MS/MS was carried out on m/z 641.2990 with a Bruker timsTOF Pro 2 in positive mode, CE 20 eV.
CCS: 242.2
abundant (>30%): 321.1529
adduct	[2M+H]+
neutral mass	320.1449
formula	C16H18F2N4O
